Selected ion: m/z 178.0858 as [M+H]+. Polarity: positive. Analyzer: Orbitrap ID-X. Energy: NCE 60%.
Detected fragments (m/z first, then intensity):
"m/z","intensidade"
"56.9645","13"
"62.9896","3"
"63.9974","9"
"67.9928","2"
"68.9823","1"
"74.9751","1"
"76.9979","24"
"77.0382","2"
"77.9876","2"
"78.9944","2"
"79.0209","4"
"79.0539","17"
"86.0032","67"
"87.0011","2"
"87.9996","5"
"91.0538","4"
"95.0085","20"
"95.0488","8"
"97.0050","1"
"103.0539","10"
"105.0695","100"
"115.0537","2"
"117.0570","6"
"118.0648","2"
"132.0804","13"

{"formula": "C10H11NO2", "smiles": "O=C(O)CN1Cc2ccccc2C1"}
